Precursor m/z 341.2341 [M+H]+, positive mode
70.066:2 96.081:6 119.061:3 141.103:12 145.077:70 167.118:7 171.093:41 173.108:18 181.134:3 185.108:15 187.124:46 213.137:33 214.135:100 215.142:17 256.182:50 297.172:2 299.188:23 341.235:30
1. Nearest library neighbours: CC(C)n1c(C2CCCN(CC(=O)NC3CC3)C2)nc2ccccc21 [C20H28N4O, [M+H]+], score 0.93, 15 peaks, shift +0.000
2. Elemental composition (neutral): C20H28N4O
3. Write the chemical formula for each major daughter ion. 256.182 C16H22N3+, 214.135 C13H16N3+, 187.124 C12H15N2+, 171.093 C11H11N2+, 145.077 C9H9N2+
4. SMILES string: C=CCNC(=O)CN1CCCC(c2nc3ccccc3n2C(C)C)C1
5. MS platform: Bruker timsTOF Pro 2
6. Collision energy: 40 eV
7. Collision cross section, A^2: 185.4
